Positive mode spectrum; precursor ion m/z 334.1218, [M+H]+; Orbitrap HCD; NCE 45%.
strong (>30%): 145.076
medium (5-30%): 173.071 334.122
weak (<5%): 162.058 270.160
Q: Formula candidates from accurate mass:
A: C16H19N3O3S (-0.6 ppm), C12H23F3NO2PS (+1.8 ppm), C11H22F2NO6P (-2.3 ppm); 34 CHNOPSFCl formulas within 5 ppm
Q: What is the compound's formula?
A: C16H19N3O3S
Q: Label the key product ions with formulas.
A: 270.160 C16H20N3O+; 173.071 C10H9N2O+; 162.058 C6H12NO2S+; 145.076 C9H9N2+
Q: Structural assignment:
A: O=C(Cc1cn2cccc(C)c2n1)N1CC2CS(=O)(=O)CC2C1
